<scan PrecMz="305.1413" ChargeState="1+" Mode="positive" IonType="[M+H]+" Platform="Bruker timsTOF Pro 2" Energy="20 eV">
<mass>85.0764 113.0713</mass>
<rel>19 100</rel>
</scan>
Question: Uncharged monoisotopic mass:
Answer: 304.1336
Question: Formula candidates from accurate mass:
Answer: C15H17FN4O2 (+1.5 ppm), C9H23Cl2FN6 (-1.7 ppm), C8H22FN4O5P (+9.3 ppm); 35 CHNOPSFCl formulas within 10 ppm
Question: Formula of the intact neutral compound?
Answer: C15H17FN4O2
Question: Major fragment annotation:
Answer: 113.0713 C5H9N2O+, 85.0764 C4H9N2+
Question: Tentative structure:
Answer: Cc1cc(F)ccc1Cc1noc(CN2CCNC(=O)C2)n1
